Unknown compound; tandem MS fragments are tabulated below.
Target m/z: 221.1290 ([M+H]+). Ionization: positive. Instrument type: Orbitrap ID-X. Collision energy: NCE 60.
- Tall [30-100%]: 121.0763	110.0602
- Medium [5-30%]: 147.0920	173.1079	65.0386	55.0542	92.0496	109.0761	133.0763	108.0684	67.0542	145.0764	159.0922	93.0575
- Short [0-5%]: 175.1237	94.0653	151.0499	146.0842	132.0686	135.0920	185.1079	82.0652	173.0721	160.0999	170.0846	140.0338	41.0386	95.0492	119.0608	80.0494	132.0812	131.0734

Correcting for [M+H]+, the parent compound comes out at 221.1290 - 1.0073 = 220.1217 Da.
Candidates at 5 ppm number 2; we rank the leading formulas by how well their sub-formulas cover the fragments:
C12H16N2O2 +2.5 ppm, 96%
C9H17FN2O3 -2.7 ppm, 6%
Note: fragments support C12H16N2O2 best. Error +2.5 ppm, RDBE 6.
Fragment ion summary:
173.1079 C11H13N2+, loss of CH4O2
147.0920 C9H11N2+, loss of C3H6O2
133.0763 C8H9N2+, loss of C4H8O2
121.0763 C7H9N2+, loss of C5H8O2
110.0602 C6H8NO+, loss of C6H9NO
109.0761 C6H9N2+, loss of C6H8O2
92.0496 C6H6N+, loss of C6H11NO2
65.0386 C5H5+, loss of C7H12N2O2
55.0542 C4H7+, loss of C8H10N2O2
Formula C12H16N2O2 - structure Cc1ccc(N2CCC(C(=O)O)CC2)nc1.
